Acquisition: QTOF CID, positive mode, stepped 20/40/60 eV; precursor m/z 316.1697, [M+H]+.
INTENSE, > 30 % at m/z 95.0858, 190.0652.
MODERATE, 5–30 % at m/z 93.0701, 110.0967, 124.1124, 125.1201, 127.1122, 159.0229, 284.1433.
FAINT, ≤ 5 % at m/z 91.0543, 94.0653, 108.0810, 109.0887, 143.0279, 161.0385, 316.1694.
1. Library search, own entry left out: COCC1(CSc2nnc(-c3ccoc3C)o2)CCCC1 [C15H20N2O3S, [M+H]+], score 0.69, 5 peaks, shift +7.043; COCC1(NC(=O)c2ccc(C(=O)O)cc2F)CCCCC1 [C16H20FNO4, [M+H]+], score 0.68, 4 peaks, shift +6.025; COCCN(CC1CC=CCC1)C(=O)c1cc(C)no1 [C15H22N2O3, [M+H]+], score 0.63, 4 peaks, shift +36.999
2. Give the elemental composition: C14H25N3O3S
3. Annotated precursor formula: C14H26N3O3S+
4. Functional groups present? methoxy; sulfonamide; imidazole
5. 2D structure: COC1(C)CC(N(C)S(=O)(=O)c2cn(C)c(C)n2)C1(C)C
